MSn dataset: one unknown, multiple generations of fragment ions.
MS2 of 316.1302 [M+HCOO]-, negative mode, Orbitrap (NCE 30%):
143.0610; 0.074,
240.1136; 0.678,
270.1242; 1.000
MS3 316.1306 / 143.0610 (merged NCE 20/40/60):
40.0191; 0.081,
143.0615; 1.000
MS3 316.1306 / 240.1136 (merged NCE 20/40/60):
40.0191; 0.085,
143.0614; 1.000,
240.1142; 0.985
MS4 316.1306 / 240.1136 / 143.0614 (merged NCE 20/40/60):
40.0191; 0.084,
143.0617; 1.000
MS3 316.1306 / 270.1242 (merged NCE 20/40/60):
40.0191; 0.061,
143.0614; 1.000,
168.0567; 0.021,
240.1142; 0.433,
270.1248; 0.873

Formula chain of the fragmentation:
C16H18N3O4-, minus C7H11NO4 gives C9H7N2-
C16H18N3O4-, minus C2H4O3 gives C14H14N3O-, minus C5H7NO gives C9H7N2-
C16H18N3O4-, minus CH2O2 gives C15H16N3O2-
1. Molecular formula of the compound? C15H17N3O2
2. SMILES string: CC1(CNC(=O)c2cnc(-c3ccccc3)[nH]2)COC1
